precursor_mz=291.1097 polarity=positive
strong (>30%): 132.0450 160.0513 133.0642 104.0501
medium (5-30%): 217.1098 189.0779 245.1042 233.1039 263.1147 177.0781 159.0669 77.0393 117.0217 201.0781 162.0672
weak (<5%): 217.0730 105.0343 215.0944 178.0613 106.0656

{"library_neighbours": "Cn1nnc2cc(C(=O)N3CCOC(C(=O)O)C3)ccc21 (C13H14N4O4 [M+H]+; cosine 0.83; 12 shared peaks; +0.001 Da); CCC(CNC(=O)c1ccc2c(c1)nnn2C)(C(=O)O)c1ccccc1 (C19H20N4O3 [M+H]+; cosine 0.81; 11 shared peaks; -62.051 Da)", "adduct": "[M+H]+", "candidate_formulas": "C7H20Cl2N6O2 (-0.2 ppm), C16H13F3N2 (-2.3 ppm), C13H14N4O4 (+3.2 ppm), C9H20ClFN2O5 (-7.1 ppm); 37 CHNOPSFCl formulas within 10 ppm", "formula": "C13H14N4O4", "fragments": "245.1042 C12H13N4O2+; 233.1039 C11H13N4O2+; 217.1098 C11H13N4O+; 189.0779 C9H9N4O+; 160.0513 C8H6N3O+", "rdbe": "9", "groups": "carboxylic acid; amide; benzene ring", "smiles": "O=C(O)C1OCCC1NC(=O)c1ccc2c(c1)nnn2C", "name": "rac-(2R,3S)-3-(1-methyl-1H-1,2,3-benzotriazole-5-amido)oxolane-2-carboxylic acid", "instrument": "Bruker timsTOF Pro 2", "collision_energy": "40 eV", "ccs": "169.4"}
